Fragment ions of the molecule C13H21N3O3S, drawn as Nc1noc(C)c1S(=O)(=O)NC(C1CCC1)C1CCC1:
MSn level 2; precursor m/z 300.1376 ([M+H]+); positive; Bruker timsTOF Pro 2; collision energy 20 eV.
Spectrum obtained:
Tall: 178.0287,300.1382 [C13H22N3O3S+]. Medium: 81.0714 [C6H9+],161.0026 [C4H5N2O3S+]. Short: 123.1179 [C9H15+].
CCS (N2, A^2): 169.8
